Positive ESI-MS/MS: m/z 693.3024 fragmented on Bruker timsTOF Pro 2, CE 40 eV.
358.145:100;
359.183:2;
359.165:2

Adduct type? [2M+Na]+. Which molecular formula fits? C16H19F2N5O. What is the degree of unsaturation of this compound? 9.
